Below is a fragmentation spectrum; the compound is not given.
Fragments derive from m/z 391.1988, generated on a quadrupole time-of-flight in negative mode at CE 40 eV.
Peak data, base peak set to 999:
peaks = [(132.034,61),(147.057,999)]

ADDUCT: [M+HCOO]-
FORMULA: C18H26N4O3
SMILES: CNC(=O)C(CC(C)C)NC(=O)CCn1c(=O)n(C)c2ccccc21
